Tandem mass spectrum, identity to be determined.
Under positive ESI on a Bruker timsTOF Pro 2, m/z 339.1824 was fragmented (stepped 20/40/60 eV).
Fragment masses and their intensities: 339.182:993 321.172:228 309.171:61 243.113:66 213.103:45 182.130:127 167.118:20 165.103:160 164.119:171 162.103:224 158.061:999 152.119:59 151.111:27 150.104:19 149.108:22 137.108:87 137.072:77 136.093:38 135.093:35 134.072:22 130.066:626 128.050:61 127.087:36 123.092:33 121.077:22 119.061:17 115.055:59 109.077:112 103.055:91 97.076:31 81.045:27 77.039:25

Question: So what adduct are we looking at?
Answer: [M+H]+
Question: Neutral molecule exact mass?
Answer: 338.1743
Question: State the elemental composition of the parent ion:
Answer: C19H23N4O2+
Question: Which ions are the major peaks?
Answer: 321.172 C19H21N4O+, 164.119 C9H14N3+, 162.103 C9H12N3+, 158.061 C10H8NO+, 130.066 C9H8N+
Question: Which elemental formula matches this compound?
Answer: C19H22N4O2
Question: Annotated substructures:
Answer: phenol; secondary amine; benzene ring; pyridine; imidazole
Question: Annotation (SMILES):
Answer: CCn1ccnc1C1OCCC1NCc1cc2ccccc2nc1O
